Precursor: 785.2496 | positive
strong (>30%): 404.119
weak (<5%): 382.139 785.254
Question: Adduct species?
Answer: [2M+Na]+
Question: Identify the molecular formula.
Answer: C18H18F3N3O3
Question: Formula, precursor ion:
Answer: C36H36F6N6NaO6+
Question: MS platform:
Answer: Bruker timsTOF Pro 2
Question: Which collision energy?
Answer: 20 eV
Question: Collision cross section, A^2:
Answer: 256.8
